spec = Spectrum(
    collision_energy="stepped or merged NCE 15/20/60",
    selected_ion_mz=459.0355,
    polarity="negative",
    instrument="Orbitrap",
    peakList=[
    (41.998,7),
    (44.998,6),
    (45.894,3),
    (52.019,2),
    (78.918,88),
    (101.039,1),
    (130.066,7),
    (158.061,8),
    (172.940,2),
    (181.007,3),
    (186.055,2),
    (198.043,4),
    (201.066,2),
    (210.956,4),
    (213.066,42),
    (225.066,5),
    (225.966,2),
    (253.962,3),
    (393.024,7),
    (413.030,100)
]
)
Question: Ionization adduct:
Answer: [M+HCOO]-
Question: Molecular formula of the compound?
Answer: C20H16BrFN2O2
Question: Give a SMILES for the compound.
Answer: Cn1cc(C(=O)NC2CC2c2ccc(Br)c(F)c2)c2ccccc2c1=O
